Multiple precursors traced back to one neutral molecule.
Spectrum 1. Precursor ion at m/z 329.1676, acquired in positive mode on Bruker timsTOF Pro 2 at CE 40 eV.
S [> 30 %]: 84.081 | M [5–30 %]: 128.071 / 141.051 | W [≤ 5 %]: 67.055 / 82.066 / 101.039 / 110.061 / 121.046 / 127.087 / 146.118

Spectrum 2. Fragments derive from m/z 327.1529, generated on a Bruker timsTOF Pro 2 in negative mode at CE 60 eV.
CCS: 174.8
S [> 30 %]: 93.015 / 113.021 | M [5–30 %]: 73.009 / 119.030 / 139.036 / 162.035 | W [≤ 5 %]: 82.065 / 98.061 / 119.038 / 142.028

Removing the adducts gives 328.1603 from 329.1676 as [M+H]+, 328.1602 from 327.1529 as [M-H]-.
Which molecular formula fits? C16H22F2N2O3. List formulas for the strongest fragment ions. from the [M+H]+ precursor, 146.118 C7H16NO2+, 141.051 C8H7F2+, 128.071 C6H10NO2+, 84.081 C5H10N+. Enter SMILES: CC(NC(=O)N1CCCC(OCCO)C1)c1cccc(F)c1F.
